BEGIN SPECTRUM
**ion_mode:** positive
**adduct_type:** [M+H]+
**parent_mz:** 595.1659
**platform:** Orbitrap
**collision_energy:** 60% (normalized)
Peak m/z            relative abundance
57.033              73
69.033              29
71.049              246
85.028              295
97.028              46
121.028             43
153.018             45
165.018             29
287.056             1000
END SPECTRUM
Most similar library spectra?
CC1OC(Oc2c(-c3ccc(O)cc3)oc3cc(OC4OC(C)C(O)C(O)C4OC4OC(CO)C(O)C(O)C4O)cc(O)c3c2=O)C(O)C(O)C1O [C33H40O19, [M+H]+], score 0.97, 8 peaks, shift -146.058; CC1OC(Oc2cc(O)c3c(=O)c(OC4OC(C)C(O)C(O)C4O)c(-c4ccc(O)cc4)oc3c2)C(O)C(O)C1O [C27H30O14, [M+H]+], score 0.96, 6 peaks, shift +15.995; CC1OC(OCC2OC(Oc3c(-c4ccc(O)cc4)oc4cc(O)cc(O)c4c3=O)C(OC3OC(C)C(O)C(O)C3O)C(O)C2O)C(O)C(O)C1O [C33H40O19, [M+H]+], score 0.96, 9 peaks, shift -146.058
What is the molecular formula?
C27H30O15
List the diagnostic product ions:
153.018 = flavonoid A-ring RDA ion (1,3A+)
Molecule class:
Flavonoids / Flavonoid glycosides
Biosynthetic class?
Shikimates and Phenylpropanoids / Flavonoids
Annotated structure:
CC1OC(OCC2OC(Oc3c(-c4ccc(O)cc4)oc4cc(O)cc(O)c4c3=O)C(O)C(O)C2O)C(O)C(O)C1O
Annotated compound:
Nicotiflorin
What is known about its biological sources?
Ginkgo biloba, Camellia sinensis, Prunus avium and 135 more
